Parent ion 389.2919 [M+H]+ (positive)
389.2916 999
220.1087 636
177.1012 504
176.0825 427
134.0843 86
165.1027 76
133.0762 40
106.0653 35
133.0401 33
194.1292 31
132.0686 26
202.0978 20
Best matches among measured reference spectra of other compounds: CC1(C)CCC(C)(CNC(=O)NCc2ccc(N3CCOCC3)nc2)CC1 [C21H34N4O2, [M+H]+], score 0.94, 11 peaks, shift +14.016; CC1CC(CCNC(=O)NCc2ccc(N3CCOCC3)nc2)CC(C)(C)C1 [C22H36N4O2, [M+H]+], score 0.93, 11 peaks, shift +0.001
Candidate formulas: C19H37FN4O3 (-0.9 ppm), C22H36N4O2 (+2.1 ppm), C17H37ClN8 (+4.3 ppm), C20H35F3N4 (+8.3 ppm); 18 CHNOPSFCl formulas within 10 ppm
Assigned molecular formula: C22H36N4O2
Give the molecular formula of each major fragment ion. 220.1087 C11H14N3O2+, 177.1012 C10H13N2O+, 176.0825 C9H10N3O+
Molecular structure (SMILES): CC1CCC(C(C)C)C(CNC(=O)NCc2ccc(N3CCOCC3)nc2)C1
Instrument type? Bruker timsTOF Pro 2
Energy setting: stepped 20/40/60 eV
Collision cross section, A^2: 207.8
